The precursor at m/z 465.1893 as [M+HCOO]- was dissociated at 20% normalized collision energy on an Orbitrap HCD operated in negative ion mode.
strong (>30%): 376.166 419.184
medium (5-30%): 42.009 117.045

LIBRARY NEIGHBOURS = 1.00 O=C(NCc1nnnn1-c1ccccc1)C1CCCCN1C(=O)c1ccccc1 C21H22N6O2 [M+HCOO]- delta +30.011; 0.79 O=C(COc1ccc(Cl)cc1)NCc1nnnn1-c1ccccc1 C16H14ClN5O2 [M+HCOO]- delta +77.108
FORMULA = C22H24N6O3
SMILES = COc1ccc(C2C(C(=O)NCc3nnnn3-c3ccccc3)CCC(=O)N2C)cc1
